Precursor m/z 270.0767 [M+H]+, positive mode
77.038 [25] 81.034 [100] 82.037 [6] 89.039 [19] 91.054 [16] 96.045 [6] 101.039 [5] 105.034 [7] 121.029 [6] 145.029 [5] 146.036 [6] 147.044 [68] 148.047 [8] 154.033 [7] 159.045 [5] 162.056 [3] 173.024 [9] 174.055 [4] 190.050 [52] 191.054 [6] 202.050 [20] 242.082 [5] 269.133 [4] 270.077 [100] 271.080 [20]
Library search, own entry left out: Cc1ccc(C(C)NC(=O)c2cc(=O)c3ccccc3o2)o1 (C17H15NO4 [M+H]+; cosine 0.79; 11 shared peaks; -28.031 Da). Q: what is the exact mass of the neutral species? 269.0688. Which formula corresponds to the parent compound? C15H11NO4. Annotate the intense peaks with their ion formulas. 202.050 C11H8NO3+; 190.050 C10H8NO3+; 147.044 C9H7O2+; 81.034 C5H5O+; 77.038 C6H5+. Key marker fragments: 77.038 = phenyl. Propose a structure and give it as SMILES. O=C(NCc1ccco1)c1cc(=O)c2ccccc2o1. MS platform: Bruker timsTOF Pro 2. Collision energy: 20/40/60 eV combined. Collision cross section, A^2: 162.4.
